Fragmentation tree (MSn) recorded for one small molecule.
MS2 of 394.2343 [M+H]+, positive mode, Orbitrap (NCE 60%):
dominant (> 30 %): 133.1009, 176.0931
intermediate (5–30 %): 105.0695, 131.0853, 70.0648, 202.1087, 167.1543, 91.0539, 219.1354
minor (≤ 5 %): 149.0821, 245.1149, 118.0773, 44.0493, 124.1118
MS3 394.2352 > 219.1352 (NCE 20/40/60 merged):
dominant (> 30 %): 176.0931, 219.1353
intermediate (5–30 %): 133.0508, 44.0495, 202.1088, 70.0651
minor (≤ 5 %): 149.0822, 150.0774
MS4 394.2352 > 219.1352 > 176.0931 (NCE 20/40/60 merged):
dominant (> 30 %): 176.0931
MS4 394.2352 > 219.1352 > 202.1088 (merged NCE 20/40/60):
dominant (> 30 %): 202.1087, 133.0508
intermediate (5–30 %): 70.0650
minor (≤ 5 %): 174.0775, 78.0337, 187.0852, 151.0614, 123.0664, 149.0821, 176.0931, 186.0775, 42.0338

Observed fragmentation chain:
C21H28N7O+ -(C11H13NO)-> C10H15N6+ -(C2H5N)-> C8H10N5+
C21H28N7O+ -(C11H13NO)-> C10H15N6+ -(H3N)-> C10H12N5+
Formula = C21H27N7O
Smiles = n1(C)ncc2c(N3CCN(C(=O)NC(C)c4cc(C)cc(C)c4)CC3)ncnc21
Name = N-[1-(3,5-dimethylphenyl)ethyl]-4-{1-methyl-1H-pyrazolo[3,4-d]pyrimidin-4-yl}piperazine-1-carboxamide
